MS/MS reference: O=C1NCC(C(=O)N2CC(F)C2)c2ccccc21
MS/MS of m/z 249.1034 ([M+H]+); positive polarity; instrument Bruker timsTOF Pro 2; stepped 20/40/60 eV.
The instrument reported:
89.0388; 51 [C7H5+]
116.0500; 24 [C8H6N+]
117.0340; 11 [C8H5O+]
128.0503; 20 [C6H7FNO+]
145.0289; 37 [C9H5O2+]
146.0600; 15 [C9H8NO+]
174.0556; 47 [C10H8NO2+]
220.0775; 100 [C12H11FNO2+]
Ion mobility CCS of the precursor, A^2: 153.6
